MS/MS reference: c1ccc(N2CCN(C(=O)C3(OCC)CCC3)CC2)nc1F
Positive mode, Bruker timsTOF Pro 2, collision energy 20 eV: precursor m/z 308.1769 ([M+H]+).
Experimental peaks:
71.050 (9, C4H7O+), 99.081 (72, C6H11O+), 139.067 (3, C7H8FN2+), 165.083 (7, C9H10FN2+), 166.079 (3, C8H9FN3+), 182.110 (21, C9H13FN3+), 234.141 (6, C13H17FN3+), 262.136 (100, C14H17FN3O+), 290.167 (3, C16H21FN3O+), 308.178 (22, C16H23FN3O2+)
